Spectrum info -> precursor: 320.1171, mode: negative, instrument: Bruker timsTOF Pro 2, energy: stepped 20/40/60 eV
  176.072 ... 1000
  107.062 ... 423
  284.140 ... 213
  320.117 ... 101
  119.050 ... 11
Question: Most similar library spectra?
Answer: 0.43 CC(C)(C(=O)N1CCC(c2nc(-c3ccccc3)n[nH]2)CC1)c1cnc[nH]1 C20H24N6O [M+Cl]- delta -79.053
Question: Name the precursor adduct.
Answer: [M+Cl]-
Question: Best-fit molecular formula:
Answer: C16H19N3O2
Question: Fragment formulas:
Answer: 284.140 C16H18N3O2-, 176.072 C10H10NO2-, 107.062 C6H7N2-
Question: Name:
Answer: 1-(2-hydroxy-3-phenylpropyl)-3-(3-methylpyridin-4-yl)urea
Question: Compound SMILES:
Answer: Cc1cnccc1NC(=O)NCC(O)Cc1ccccc1
